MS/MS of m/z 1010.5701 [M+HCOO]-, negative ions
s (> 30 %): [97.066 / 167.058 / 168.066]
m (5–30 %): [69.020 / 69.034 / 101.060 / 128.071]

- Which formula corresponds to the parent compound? C52H79N5O12
- Fragmentation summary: 69.020 CHN4-
- Propose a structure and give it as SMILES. COC1CC2CCC(C)C(O)(O2)C(=O)C(=O)N2CCCCC2C(=O)OC(C(C)CC2CCC(n3ncnn3)C(OC)C2)CC(=O)C(C)C=C(C)C(O)C(OC)C(=O)C(C)CC(C)C=CC=CC=C1C
- Name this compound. 42-(2-Tetrazolyl)rapamycin
- MS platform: Orbitrap ID-X
- CE: NCE 60%
